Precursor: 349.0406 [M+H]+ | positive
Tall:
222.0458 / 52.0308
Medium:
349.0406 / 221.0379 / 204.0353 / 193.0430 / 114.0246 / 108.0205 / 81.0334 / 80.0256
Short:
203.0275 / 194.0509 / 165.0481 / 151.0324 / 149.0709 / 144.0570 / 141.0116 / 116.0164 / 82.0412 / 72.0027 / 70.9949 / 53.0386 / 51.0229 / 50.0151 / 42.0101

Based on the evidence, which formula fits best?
C16H13ClN2O3S
Which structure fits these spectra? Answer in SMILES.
Cc1cnc(NC(=O)c2ccc(COc3ccccc3Cl)o2)s1
Identified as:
5-[(2-chlorophenoxy)methyl]-N-(5-methyl-1,3-thiazol-2-yl)furan-2-carboxamide
MS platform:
Orbitrap ID-X, MSn scans merged into one pseudo-MS2
CE:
NCE 20/30/40/60 merged
